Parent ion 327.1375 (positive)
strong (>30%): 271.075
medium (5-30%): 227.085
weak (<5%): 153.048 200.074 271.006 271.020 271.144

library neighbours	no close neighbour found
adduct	[M+H]+
formula	C15H22N2O4S
fragments	271.075 C11H15N2O4S+; 227.085 C10H15N2O2S+
rdbe	6
smiles	CC(C)(C)OC(=O)Nc1nc2c(s1)CC(C(=O)OCC)CC2
instrument	Orbitrap ID-X
collision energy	15% (normalized)
